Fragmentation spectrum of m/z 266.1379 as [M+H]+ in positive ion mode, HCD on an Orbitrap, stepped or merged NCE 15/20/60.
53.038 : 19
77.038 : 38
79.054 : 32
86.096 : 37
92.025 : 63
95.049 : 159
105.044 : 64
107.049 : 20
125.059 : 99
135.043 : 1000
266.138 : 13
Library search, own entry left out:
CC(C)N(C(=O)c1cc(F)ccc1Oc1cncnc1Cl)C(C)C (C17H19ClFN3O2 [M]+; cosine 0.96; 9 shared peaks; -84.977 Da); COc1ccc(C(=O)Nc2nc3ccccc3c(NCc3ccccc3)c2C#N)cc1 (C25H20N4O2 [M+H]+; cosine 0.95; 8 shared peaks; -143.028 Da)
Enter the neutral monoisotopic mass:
265.1314
Determine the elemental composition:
C14H19NO4
Is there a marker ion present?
135.043 = methylenedioxybenzyl or methoxybenzoyl; 86.096 = leucine/isoleucine immonium; 77.038 = phenyl
What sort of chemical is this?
Organic acids and derivatives > Carboxylic acids and derivatives > Amino acids, peptides, and analogues
What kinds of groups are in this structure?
carboxylic acid; amide; methoxy; benzene ring
SMILES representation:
COc1ccc(C(=O)NC(CC(C)C)C(=O)O)cc1
